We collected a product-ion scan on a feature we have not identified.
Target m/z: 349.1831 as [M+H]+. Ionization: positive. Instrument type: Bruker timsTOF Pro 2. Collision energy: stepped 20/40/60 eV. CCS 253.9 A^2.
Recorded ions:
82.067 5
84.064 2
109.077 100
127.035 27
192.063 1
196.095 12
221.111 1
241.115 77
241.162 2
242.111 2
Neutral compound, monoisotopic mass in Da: 348.1762
Which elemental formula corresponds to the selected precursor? C18H23F2N4O+
Product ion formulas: 241.115 C12H15F2N2O+; 127.035 C7H5F2+; 82.067 C5H8N+
Q: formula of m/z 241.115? C12H15F2N2O+
Mass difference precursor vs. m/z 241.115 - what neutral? C6H8N2
Elemental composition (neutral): C18H22F2N4O
What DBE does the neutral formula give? 9
Present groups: lactam; secondary amine; benzene ring; pyrazole; aryl fluoride
Canonical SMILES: CC(NC1CCCN(Cc2ccc(F)cc2F)C1=O)c1ccnn1C
